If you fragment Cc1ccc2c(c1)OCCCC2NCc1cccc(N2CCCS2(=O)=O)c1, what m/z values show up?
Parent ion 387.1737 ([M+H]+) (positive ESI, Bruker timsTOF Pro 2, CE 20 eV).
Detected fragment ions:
STRONG (>30%): 161.097 [C11H13O+]. MEDIUM (5-30%): 210.059 [C10H12NO2S+] 227.085.
CCS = 191.7
